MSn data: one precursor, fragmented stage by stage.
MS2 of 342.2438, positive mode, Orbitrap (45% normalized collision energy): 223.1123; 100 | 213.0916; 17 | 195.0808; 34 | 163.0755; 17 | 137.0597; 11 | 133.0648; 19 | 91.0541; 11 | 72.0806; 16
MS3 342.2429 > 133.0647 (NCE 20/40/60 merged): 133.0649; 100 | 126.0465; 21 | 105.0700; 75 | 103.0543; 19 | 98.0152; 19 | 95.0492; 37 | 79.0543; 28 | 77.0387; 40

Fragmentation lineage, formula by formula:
C22H32NO2+ -(C13H23NO)-> C9H9O+
Q: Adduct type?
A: [M+H]+
Q: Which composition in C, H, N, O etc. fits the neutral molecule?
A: C22H31NO2
Q: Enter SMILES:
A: C(C)(C)N(CCC(c1ccccc1)c1cc(CO)ccc1O)C(C)C
Q: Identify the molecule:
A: Desfesoterodine
